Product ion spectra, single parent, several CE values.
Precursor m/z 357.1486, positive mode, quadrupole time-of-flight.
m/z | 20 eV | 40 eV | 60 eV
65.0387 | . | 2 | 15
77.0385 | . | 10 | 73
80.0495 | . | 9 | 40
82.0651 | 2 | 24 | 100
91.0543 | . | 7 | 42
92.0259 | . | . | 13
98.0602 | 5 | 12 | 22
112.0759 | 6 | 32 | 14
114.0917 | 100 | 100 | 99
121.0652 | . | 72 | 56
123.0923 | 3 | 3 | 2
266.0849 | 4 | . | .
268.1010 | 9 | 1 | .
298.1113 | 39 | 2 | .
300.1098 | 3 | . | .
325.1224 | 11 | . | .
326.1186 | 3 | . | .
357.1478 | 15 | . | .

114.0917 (C6H12NO+) is most intense at low collision energy but is overtaken by 82.0651 (C5H8N+) at high collision energy.
ADDUCT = [M+H]+
FRAGMENTS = 325.1224 C15H21N2O4S+; 298.1113 C14H20NO4S+; 121.0652 C8H9O+; 114.0917 C6H12NO+; 112.0759 C6H10NO+; 98.0602 C5H8NO+; 92.0259 C6H4O+; 91.0543 C7H7+
FORMULA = C16H24N2O5S
SMILES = CCOc1cccc(S(=O)(=O)N2CCCC2(COC)C(=O)NC)c1
NAME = 1-(3-ethoxybenzenesulfonyl)-2-(methoxymethyl)-N-methylpyrrolidine-2-carboxamide
